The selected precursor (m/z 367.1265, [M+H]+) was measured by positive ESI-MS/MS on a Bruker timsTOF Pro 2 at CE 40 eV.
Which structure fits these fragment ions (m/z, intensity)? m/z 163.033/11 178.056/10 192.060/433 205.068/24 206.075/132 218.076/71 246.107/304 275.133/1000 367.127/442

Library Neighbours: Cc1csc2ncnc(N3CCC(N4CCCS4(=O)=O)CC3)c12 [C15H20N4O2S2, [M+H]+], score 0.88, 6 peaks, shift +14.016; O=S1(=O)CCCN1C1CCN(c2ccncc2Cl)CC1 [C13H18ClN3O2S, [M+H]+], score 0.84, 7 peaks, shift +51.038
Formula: C16H22N4O2S2
Precursor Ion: C16H23N4O2S2+
Fragments: 275.133 C14H19N4S+, 246.107 C13H16N3S+, 218.076 C11H12N3S+, 206.075 C10H12N3S+, 192.060 C9H10N3S+
Rdbe: 8
Groups: sulfonamide; piperidine; thiophene; pyrimidine
Smiles: CCc1cc2c(N3CCC(N4CCCS4(=O)=O)CC3)ncnc2s1
